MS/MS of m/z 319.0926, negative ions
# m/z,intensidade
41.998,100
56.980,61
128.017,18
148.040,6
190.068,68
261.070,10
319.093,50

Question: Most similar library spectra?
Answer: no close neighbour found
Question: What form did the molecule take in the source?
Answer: [M-H]-
Question: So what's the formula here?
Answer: C13H18F2N2O3S
Question: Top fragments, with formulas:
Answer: 261.070 C13H13N2O2S-; 41.998 CNO-
Question: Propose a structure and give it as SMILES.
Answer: COCc1ncc(C(=O)NCC2(O)CCC(F)(F)CC2)s1
Question: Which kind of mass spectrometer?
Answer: Orbitrap ID-X
Question: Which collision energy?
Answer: merged NCE 20/30/60
